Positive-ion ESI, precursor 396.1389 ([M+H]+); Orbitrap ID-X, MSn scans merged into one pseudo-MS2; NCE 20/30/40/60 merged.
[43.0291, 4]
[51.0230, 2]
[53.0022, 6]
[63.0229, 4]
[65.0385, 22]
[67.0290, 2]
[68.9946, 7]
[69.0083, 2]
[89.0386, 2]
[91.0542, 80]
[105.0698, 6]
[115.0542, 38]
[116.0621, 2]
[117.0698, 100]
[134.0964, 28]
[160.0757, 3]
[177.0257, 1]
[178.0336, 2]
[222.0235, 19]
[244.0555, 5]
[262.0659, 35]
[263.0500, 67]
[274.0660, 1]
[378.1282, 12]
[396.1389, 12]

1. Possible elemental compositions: C16H16F3N7O2 (-0.3 ppm), C26H18FNO2 (-1.4 ppm), C19H18FN7S (-3.1 ppm); 68 CHNOPSFCl formulas within 5 ppm
2. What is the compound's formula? C16H16F3N7O2
3. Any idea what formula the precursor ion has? C16H17F3N7O2+
4. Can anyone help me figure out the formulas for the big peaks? 262.0659 C7H7F3N7O+; 134.0964 C9H12N+; 117.0698 C9H9+; 115.0542 C9H7+; 91.0542 C7H7+
5. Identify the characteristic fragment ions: 91.0542 = benzyl/tropylium
6. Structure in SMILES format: c1(C)nc(C(=O)NC(CO)Cc2ccccc2)nn1-c1n[nH]c(C(F)(F)F)n1
